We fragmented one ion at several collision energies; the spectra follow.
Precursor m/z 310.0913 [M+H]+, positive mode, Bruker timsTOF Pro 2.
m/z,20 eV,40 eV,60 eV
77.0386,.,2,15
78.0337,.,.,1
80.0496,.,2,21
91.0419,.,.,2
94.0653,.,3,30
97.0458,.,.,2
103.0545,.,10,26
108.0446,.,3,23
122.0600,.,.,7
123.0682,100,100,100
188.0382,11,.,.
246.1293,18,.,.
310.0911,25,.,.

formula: C15H16FNO3S
smiles: CC(c1ccccc1F)S(=O)(=O)Cc1ccn(C)c(=O)c1
name: 4-{[1-(2-fluorophenyl)ethanesulfonyl]methyl}-1-methyl-1,2-dihydropyridin-2-one
